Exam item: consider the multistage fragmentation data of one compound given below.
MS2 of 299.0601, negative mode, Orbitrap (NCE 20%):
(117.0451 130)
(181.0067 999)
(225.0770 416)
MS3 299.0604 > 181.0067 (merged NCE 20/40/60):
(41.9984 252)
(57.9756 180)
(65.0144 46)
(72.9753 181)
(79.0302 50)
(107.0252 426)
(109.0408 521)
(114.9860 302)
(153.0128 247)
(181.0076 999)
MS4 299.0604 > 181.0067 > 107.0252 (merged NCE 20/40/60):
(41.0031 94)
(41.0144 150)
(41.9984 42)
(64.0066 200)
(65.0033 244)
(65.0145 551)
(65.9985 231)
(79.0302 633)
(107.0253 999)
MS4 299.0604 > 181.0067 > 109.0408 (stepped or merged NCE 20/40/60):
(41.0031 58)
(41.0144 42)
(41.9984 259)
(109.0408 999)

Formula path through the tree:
C14H11N4O2S- -(C7H6N2)-> C7H5N2O2S- -(C2H2OS)-> C5H3N2O-
C14H11N4O2S- -(C7H6N2)-> C7H5N2O2S- -(C2OS)-> C5H5N2O-
- Precursor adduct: [M-H]-
- MolecularFormula: C14H12N4O2S
- 2D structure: Cc1cc(=O)nc(SCC(=O)Nc2ccccc2C#N)[nH]1
